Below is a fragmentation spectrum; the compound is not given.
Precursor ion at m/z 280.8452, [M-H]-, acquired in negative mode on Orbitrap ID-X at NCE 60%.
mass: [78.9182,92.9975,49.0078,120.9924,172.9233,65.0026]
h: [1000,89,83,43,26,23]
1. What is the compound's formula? C6H4Br2O3
2. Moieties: phenol, benzene ring, aryl bromide
3. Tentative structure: Oc1cc(O)c(Br)c(O)c1Br
4. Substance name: 2,4-dibromobenzene-1,3,5-triol
